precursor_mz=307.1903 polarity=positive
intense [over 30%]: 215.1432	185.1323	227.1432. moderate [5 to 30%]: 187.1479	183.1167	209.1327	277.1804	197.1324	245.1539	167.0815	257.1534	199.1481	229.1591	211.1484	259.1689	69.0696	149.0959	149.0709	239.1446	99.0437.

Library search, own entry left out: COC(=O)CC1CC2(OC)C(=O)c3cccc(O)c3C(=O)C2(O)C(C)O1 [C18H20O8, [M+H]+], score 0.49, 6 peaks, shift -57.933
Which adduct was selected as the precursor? [M+H]+
Possible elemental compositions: C18H26O4 (-0.3 ppm), C11H26N6O2S (-2.5 ppm), C12H27N4O3P (+3.1 ppm), C11H23F5N4 (-4.1 ppm), C19H22N4 (-4.6 ppm); 11 CHNOPSFCl formulas within 5 ppm
What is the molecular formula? C18H26O4
Product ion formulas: 227.1432 C16H19O+, 215.1432 C15H19O+, 187.1479 C14H19+, 185.1323 C14H17+, 183.1167 C14H15+
Compute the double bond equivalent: 6
Inferred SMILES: C1CCC2COCC23C(=O)C=C(C)C(C)(CCC(=O)OC)C13
Instrument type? Orbitrap ID-X
CE: 30% (normalized)
